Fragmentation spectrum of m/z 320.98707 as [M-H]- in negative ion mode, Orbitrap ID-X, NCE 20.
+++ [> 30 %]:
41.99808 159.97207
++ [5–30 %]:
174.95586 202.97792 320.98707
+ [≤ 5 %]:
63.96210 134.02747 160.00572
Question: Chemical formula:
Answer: C11H12Cl2N2O3S
Question: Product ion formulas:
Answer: 202.97792 C7H5Cl2N2O-, 159.97207 C6H4Cl2N-, 134.02747 C4H8NO2S-, 41.99808 CNO-
Question: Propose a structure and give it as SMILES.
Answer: O=C(Nc1ccc(Cl)c(Cl)c1)NC1CCS(=O)(=O)C1
